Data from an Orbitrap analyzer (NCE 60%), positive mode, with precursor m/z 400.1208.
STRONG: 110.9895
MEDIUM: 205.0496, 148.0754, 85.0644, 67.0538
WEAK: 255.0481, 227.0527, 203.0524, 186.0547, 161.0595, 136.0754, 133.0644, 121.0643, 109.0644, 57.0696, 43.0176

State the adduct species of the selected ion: [M+H]+. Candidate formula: C21H21NO5S. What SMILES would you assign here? c1ccsc1C(=O)C1=C(O)C(=O)N(CC2CCCO2)C1c1cccc(OC)c1.
